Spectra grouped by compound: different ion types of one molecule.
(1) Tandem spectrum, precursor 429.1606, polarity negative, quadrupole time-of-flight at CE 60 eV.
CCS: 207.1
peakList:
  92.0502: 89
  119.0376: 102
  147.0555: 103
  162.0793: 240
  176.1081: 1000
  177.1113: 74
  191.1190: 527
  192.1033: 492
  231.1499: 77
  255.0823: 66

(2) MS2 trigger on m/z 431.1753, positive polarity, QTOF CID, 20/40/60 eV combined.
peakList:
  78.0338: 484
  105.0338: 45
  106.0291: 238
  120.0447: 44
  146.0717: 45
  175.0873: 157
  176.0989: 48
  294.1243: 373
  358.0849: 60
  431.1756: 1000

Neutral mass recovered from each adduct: 430.1679 from 429.1606 as [M-H]-; 430.1680 from 431.1753 as [M+H]+.
Question: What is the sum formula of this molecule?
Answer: C21H26N4O4S
Question: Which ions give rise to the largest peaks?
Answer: from the [M+H]+ precursor, 358.0849 C17H16N3O4S+; 175.0873 C10H11N2O+; 146.0717 C8H8N3+; 106.0291 C6H4NO+; 78.0338 C5H4N+
Question: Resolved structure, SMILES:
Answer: CCN(CC)C(=O)c1ccc(S(=O)(=O)NC2CCN(C(=O)c3ccccn3)C2)cc1
